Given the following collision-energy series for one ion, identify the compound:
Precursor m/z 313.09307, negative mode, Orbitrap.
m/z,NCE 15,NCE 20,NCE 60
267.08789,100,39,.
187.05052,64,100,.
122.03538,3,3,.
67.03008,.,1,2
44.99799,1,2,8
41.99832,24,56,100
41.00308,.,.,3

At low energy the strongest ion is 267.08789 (C14H11N4O2-), but at high energy 41.99832 (CNO-) outgrows it.
1. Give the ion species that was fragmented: [M+HCOO]-
2. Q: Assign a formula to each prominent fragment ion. 267.08789 C14H11N4O2-; 187.05052 C10H7N2O2-; 41.99832 CNO-
3. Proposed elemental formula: C14H12N4O2
4. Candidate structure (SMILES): O=C(NCc1cnc[nH]1)c1cc(-c2ccccc2)no1
